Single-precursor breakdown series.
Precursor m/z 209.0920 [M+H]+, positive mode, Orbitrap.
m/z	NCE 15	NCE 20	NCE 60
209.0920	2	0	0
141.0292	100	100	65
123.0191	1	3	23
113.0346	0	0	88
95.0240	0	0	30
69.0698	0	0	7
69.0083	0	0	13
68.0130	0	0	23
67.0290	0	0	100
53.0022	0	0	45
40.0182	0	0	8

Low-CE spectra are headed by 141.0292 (C5H5N2O3+); high-CE spectra are headed by 67.0290 (C3H3N2+).
Anyone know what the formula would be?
C10H12N2O3
Assigned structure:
O=C(O)c1ccc(OC2CCCC2)nn1
